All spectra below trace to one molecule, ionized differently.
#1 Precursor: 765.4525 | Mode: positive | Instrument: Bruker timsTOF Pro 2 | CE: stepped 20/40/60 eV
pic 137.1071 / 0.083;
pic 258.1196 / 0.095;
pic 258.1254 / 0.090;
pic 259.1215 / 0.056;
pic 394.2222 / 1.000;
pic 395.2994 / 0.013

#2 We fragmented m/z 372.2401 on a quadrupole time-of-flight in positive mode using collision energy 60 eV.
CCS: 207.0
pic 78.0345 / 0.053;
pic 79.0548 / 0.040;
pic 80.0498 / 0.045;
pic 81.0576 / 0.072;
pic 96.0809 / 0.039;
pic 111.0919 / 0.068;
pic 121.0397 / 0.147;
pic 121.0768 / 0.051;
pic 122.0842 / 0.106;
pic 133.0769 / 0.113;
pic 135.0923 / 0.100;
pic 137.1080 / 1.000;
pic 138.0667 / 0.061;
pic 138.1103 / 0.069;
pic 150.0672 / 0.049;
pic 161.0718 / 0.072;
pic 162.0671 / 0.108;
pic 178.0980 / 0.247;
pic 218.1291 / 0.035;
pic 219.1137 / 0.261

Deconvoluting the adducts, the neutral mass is 371.2316 from 765.4525 as [2M+Na]+, 371.2328 from 372.2401 as [M+H]+.
Question: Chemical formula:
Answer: C20H29N5O2
Question: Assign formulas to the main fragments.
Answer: from the [M+H]+ precursor, 219.1137 C12H15N2O2+, 178.0980 C9H12N3O+, 137.1080 C8H13N2+, 133.0769 C8H9N2+, 121.0397 C6H5N2O+
Question: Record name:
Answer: 6-(2,6-dimethylmorpholin-4-yl)-N-[1-(1,3,5-trimethyl-1H-pyrazol-4-yl)ethyl]pyridine-3-carboxamide
Question: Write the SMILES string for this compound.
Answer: Cc1nn(C)c(C)c1C(C)NC(=O)c1ccc(N2CC(C)OC(C)C2)nc1
